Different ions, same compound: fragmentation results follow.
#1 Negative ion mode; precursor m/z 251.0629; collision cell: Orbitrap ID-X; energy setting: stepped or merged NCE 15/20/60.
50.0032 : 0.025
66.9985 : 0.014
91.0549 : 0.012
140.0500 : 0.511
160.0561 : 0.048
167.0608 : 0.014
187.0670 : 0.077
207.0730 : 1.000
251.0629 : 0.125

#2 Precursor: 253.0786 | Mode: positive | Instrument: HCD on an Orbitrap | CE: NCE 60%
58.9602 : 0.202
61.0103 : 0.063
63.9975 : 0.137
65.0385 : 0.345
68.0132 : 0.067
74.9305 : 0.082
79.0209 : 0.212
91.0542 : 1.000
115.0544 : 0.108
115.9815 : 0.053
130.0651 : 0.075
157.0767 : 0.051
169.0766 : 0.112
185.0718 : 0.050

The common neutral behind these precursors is 252.0702 from 251.0629 as [M-H]-, 252.0713 from 253.0786 as [M+H]+.
Formula	C12H10F2N2O2
Fragments	from the [M-H]- precursor, 207.0730 C11H9F2N2-; 187.0670 C11H8FN2-; 140.0500 C10H6N-
Smiles	Cc1ccccc1-n1ncc(C(=O)O)c1C(F)F
